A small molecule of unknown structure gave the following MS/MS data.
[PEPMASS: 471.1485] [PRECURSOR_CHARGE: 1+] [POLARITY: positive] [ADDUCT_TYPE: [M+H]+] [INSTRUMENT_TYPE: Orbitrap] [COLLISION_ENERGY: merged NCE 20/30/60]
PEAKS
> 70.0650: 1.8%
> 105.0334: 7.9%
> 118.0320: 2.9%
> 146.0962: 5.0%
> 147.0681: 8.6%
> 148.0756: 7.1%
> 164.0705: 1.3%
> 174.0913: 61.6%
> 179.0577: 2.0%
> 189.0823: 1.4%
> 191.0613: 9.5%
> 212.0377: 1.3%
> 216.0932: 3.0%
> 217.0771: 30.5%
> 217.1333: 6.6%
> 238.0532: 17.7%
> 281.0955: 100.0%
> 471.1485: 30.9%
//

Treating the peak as [M+H]+ leaves a neutral of 471.1485 - 1.0073 = 470.1412 Da.
Accurate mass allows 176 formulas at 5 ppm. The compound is C23H23FN4O4S (-2.5 ppm, 14 rings plus double bonds).
What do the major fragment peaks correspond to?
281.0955 C13H17N2O3S+, loss of C10H7FN2O
238.0532 C11H12NO3S+, loss of C12H12FN3O
217.0771 C12H10FN2O+, loss of C11H14N2O3S
191.0613 C10H8FN2O+, loss of C13H16N2O3S
105.0334 C7H5O+, loss of C16H19FN4O3S; benzoyl
Interpreted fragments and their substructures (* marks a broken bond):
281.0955 *CCNC(=O)c1ccc(S(=O)(=O)N2CCCC2)cc1
238.0532 *C(=O)c1ccc(S(=O)(=O)N2CCCC2)cc1
217.0771 *CCn1nc(-c2ccc(F)cc2)ccc1=O
191.0613 *n1nc(-c2ccc(F)cc2)ccc1=O
Annotation: S(=O)(=O)(c1ccc(C(=O)NCCn2nc(-c3ccc(F)cc3)ccc2=O)cc1)N1CCCC1, C23H23FN4O4S
